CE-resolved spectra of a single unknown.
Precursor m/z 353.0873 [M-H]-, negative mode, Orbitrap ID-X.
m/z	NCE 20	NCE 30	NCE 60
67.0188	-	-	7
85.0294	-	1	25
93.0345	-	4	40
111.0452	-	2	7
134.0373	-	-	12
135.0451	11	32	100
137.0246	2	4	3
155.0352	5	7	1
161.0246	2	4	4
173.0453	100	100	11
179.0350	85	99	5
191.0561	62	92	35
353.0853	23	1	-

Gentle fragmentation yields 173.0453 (C7H9O5-) as the main ion, while stronger fragmentation makes 135.0451 (C8H7O2-) the main ion.
- Top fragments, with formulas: 191.0561 C7H11O6-; 179.0350 C9H7O4-; 173.0453 C7H9O5-; 135.0451 C8H7O2-; 134.0373 C8H6O2-; 93.0345 C6H5O-; 85.0294 C4H5O2-
- Give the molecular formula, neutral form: C16H18O9
- Any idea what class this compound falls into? Organic oxygen compounds > Organooxygen compounds > Alcohols and polyols
- What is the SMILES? O=C(C=Cc1ccc(O)c(O)c1)OC1C(O)CC(O)(C(=O)O)CC1O
